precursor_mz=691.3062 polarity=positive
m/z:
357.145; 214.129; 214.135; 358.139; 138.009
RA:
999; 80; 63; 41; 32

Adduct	[2M+Na]+
Formula	C15H22N6OS
Precursor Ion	C30H44N12NaO2S2+
Fragments	138.009 C3H5N3NaS+
Rdbe	8
Smiles	Cc1cc(C)n(CC2CCCN2CC(=O)Nc2nnc(C)s2)n1
Instrument	Bruker timsTOF Pro 2
Collision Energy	20/40/60 eV combined
Ccs	260.6
